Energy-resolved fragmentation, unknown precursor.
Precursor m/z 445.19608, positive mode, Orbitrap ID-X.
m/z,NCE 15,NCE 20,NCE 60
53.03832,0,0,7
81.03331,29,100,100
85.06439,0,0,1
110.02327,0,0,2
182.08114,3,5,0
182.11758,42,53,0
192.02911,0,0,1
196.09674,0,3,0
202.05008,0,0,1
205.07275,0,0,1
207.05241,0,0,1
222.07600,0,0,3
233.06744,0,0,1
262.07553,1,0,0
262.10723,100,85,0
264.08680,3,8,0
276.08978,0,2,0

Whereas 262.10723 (C14H16NO4+) is the most intense fragment under gentle conditions, 81.03331 (C5H5O+) prevails under harsh ones.
What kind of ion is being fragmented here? [M+H]+. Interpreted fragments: 262.10723 C14H16NO4+, 182.11758 C10H16NO2+, 81.03331 C5H5O+. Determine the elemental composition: C23H28N2O7. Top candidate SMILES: COc1cc(NC(=O)C2C3C=CC4(CN(CC5CCCO5)C(=O)C24)O3)cc(OC)c1OC.
